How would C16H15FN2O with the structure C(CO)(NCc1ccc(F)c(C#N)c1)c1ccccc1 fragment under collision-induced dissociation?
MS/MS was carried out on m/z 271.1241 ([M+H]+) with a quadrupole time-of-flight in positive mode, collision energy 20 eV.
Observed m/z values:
77.0391   4 C6H5+
79.0548   7 C6H7+
93.0705   3
103.0547   43 C8H7+
121.0652   100 C8H9O+
134.0405   27 C8H5FN+
151.0670   76 C8H8FN2+
CCS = 166.6
